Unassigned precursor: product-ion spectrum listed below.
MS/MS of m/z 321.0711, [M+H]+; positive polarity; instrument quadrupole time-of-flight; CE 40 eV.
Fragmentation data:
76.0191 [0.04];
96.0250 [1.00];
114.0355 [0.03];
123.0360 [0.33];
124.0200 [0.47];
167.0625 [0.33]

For [M+H]+ the neutral molecule weighs 321.0711 - 1.0073 = 320.0638.
Taking C15H13FN2O3S from the 92 candidates at 10 ppm (+2.3 ppm error, RDBE 10).
Which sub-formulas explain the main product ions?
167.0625 C8H8FN2O+, loss of C7H6O2S
124.0200 C6H3FNO+, loss of C9H11NO2S
123.0360 C6H4FN2+, loss of C9H10O3S
96.0250 C5H3FN+, loss of C10H11NO3S
Assign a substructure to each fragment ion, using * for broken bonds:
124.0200 *C(=O)c1ccc(F)cn1
96.0250 *c1ccc(F)cn1
Final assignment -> 4-(5-fluoropyridine-2-carbonyl)-2,3,4,5-tetrahydro-1lambda6,4-benzothiazepine-1,1-dione, C15H13FN2O3S, O=C(c1ccc(F)cn1)N1CCS(=O)(=O)c2ccccc2C1
